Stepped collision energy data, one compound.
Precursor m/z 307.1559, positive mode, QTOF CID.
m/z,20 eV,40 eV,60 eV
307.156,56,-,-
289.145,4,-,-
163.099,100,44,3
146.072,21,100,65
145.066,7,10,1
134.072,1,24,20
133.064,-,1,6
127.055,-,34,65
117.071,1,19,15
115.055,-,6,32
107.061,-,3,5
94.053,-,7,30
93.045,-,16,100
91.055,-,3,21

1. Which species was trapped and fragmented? [M+H]+
2. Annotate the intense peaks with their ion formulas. 163.099 C8H11N4+; 146.072 C8H8N3+; 145.066 C10H9O+; 134.072 C7H8N3+; 127.055 C10H7+; 117.071 C9H9+; 115.055 C9H7+; 91.055 C7H7+
3. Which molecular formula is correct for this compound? C18H18N4O
4. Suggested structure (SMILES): O=C(NCCc1nnc2ccccn12)C1CC1c1ccccc1
